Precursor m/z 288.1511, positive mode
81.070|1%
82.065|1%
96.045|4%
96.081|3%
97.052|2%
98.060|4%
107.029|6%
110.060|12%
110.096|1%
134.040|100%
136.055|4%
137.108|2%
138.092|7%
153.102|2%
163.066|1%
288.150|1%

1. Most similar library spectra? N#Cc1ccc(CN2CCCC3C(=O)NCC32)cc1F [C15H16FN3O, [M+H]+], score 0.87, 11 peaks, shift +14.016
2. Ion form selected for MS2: [M+H]+
3. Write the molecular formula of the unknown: C16H18FN3O
4. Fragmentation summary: 138.092 C8H12NO+, 136.055 C8H7FN+, 134.040 C8H5FN+, 110.060 C6H8NO+, 107.029 C7H4F+, 98.060 C5H8NO+, 96.081 C6H10N+, 96.045 C5H6NO+
5. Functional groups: lactam; tertiary amine; nitrile; benzene ring; piperidine; aryl fluoride
6. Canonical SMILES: CN1CC2C(CCCN2Cc2ccc(F)cc2C#N)C1=O
7. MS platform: Bruker timsTOF Pro 2
8. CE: 40 eV
9. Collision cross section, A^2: 162.5
